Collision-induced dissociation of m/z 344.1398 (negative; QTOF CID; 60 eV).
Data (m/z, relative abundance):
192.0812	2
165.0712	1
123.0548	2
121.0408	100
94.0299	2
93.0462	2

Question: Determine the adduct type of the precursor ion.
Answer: [M-H]-
Question: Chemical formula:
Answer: C21H19N3O2
Question: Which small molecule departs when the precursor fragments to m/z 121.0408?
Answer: C15H13NO
Question: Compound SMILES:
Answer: O=C(c1ccccc1Cc1ccccc1)N1CCc2nc[nH]c(=O)c2C1
